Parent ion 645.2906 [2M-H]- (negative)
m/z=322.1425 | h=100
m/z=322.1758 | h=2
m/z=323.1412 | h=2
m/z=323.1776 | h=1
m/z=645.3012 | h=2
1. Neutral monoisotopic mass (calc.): 323.1495
2. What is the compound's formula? C16H17N7O
3. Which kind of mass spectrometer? Bruker timsTOF Pro 2
4. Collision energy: 20 eV
5. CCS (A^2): 250.1
